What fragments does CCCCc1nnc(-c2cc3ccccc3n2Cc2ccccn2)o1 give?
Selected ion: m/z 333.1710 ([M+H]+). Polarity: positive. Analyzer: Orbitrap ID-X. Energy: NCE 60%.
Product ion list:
57.070 68 C4H9+
65.039 300
92.049 420 C6H6N+
93.057 817 C6H7N+
110.060 999 C6H8NO+
130.053 203
144.044 165
158.047 599
195.092 89
199.074 78 C11H9N3O+
205.076 79 C14H9N2+
206.084 263 C14H10N2+
207.092 289 C14H11N2+
219.092 46
222.103 100 C14H12N3+
235.087 270 C15H11N2O+
